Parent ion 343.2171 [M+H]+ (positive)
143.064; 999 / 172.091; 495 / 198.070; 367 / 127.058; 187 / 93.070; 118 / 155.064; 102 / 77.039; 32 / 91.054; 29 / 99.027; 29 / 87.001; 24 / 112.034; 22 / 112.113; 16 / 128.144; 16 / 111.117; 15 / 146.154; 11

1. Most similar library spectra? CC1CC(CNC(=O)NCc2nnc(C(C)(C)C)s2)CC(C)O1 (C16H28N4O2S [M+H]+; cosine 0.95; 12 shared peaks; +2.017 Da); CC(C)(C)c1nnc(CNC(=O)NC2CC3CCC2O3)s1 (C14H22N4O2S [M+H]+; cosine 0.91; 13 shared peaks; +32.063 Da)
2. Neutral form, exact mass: 342.2089
3. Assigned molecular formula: C16H30N4O2S
4. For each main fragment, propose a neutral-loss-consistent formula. 198.070 C8H12N3OS+; 172.091 C7H14N3S+; 155.064 C7H11N2S+; 143.064 C6H11N2S+; 93.070 C7H9+
5. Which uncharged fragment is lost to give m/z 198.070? C8H19NO
6. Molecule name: 1-[(5-tert-butyl-1,3,4-thiadiazol-2-yl)methyl]-3-(3-hydroxy-2,2,4-trimethylpentyl)urea
7. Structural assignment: n1nc(C(C)(C)C)sc1CNC(=O)NCC(C)(C)C(O)C(C)C
8. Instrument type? Bruker timsTOF Pro 2
9. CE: 40 eV
10. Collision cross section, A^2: 187.4
